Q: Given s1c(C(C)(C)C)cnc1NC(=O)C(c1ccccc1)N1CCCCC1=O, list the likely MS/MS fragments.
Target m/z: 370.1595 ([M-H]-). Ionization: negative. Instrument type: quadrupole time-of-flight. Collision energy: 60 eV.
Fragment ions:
77.0402[2][C6H5-] 81.0342[47][C5H5O-] 83.0506[46][C5H7O-] 97.9945[100][C3H2N2S-] 119.0524[2] 155.0651[3][C7H11N2S-]
